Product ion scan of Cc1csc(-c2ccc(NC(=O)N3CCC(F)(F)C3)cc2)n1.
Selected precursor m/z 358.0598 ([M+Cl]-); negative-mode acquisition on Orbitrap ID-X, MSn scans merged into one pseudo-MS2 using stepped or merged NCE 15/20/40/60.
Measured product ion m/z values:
dominant: 117.0458 [C7H5N2-]; 189.0491 [C10H9N2S-]; 302.0770 [C15H13FN3OS-]; 322.0831 [C15H14F2N3OS-]. intermediate: 66.0347 [C4H4N-]; 70.9958; 215.0286 [C11H7N2OS-]. minor: 41.9984 [CNO-]; 84.0255 [C4H3FN-].
